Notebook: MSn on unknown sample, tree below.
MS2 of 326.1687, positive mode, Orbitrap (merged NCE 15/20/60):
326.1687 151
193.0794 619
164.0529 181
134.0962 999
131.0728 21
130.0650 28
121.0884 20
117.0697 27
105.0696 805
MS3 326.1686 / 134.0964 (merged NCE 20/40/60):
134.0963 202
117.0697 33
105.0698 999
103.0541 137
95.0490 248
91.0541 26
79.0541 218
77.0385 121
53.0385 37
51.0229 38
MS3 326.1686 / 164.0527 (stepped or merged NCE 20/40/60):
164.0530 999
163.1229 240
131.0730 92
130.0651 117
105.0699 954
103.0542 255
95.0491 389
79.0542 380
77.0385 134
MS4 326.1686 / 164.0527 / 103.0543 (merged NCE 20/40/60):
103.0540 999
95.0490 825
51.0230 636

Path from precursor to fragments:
C19H24N3S+, minus C10H12N2S gives C9H12N+
C19H24N3S+, minus C10H14N2 gives C9H10NS+, minus CH3NS gives C8H7+
Question: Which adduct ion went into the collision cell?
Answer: [M+H]+
Question: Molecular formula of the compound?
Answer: C19H23N3S
Question: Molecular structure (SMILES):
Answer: C1NC(=S)N(c2cccc(C)c2C)CN1CCc1ccccc1
